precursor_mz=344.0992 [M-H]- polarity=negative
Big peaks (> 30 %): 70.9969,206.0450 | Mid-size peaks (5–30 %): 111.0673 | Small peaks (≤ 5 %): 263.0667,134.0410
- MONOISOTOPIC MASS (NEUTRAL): 345.1060
- Formula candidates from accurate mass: C16H16FN5OS (+1.5 ppm), C10H19Cl2F2N7 (+5.1 ppm), C17H25Cl2NS (-5.8 ppm); 72 CHNOPSFCl formulas within 10 ppm
- Top-ranked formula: C16H16FN5OS
- Which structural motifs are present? amide; benzene ring; thiazole; aryl fluoride
- Give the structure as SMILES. Cc1nc(Cc2ccc(F)cc2)sc1C(=O)N(C)Cc1nnc[nH]1
- Instrument: Bruker timsTOF Pro 2
- Collision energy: 40 eV
- CCS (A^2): 181.0
